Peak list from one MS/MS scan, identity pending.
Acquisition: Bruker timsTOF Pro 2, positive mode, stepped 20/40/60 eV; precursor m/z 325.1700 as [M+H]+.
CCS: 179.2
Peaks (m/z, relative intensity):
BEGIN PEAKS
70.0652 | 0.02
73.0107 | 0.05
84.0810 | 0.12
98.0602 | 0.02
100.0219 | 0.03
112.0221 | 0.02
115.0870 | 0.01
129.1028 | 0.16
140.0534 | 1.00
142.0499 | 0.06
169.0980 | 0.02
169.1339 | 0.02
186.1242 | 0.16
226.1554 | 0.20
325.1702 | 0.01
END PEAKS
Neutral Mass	324.1620
Precursor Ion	C15H25N4O2S+
Fragments	226.1554 C11H20N3O2+; 140.0534 C7H10NS+; 129.1028 C6H13N2O+
Formula	C15H24N4O2S
Rdbe	6
Groups	amide; lactam; secondary amine; thiazole
Smiles	Cc1csc(C(C)(C)NCC(=O)NC2CCCCNC2=O)n1
